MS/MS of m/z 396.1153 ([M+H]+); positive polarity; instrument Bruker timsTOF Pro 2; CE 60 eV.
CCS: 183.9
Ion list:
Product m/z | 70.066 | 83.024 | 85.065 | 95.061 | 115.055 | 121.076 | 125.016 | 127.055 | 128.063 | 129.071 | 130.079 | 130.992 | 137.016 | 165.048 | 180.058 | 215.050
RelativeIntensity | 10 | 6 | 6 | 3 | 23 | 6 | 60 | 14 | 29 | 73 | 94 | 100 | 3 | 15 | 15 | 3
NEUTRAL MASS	395.1070
FORMULA	C18H22ClN3O3S
RDBE	9
GROUPS	sulfonamide, benzene ring, pyrrolidine, pyrazole, aryl chloride
SMILES	O=S(=O)(c1cnn(C2CCOCC2)c1)N1CCCC1c1ccccc1Cl
NAME	4-{[2-(2-chlorophenyl)pyrrolidin-1-yl]sulfonyl}-1-(oxan-4-yl)-1H-pyrazole
